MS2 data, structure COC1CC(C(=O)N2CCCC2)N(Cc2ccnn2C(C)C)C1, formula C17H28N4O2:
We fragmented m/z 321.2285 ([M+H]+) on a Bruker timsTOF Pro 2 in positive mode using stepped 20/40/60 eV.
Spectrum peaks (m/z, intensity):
81.0459 (100), 84.0819 (4), 98.0609 (4), 123.0926 (82), 180.1137 (2), 197.1295 (6), 211.1446 (8), 222.1608 (86), 279.1827 (2), 321.2292 (81)
